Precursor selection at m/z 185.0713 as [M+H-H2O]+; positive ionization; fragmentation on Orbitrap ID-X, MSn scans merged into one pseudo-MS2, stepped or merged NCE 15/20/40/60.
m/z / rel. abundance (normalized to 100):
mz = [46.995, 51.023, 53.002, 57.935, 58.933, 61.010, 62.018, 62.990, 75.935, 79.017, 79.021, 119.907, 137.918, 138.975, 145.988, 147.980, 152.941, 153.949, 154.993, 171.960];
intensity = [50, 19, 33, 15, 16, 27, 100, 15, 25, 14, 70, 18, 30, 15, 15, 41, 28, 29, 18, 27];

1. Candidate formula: C11H10N2O2
2. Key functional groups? carboxylic acid; benzene ring; pyrazole
3. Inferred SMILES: O=C(O)c1cc(Cc2ccccc2)[nH]n1
